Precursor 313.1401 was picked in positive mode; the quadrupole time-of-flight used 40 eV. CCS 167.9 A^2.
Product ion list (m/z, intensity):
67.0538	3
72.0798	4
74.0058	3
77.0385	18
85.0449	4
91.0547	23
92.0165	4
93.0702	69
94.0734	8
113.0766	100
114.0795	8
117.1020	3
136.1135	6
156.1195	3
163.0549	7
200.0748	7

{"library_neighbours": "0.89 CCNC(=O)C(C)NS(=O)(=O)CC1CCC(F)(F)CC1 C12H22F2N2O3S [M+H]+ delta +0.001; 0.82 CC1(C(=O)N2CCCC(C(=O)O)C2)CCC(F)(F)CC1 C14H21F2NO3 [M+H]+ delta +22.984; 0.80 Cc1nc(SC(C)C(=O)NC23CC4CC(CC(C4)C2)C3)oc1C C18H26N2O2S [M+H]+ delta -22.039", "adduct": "[M+H]+", "candidate_formulas": "C12H22F2N2O3S (+2.9 ppm), C12H17FN6O3 (-5.7 ppm), C13H15F3N6 (+5.7 ppm), C17H22F2OS (-10.0 ppm); 39 CHNOPSFCl formulas within 10 ppm", "formula": "C12H22F2N2O3S", "name": "2-[(2,2-difluorocyclohexyl)methanesulfonamido]-N-ethylpropanamide", "smiles": "C1CCCC(F)(F)C1CS(=O)(=O)NC(C)C(=O)NCC"}
